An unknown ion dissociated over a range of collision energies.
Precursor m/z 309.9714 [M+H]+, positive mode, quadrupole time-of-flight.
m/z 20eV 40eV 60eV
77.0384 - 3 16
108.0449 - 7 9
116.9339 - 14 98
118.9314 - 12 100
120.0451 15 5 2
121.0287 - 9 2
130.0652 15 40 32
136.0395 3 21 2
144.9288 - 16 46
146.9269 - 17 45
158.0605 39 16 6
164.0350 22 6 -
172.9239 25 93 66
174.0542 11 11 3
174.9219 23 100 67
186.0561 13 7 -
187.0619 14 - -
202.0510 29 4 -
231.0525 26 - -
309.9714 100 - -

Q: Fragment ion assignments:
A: 231.0525 C12H9NO4+; 202.0510 C11H8NO3+; 187.0619 C11H9NO2+; 186.0561 C11H8NO2+; 172.9239 C5H2BrO2+; 164.0350 C8H6NO3+; 158.0605 C10H8NO+; 144.9288 C4H2BrO+
Q: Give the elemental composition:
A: C12H8BrNO4
Q: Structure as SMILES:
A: O=C(O)c1ccc(NC(=O)c2coc(Br)c2)cc1
Q: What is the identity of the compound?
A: 4-(5-bromofuran-3-amido)benzoic acid
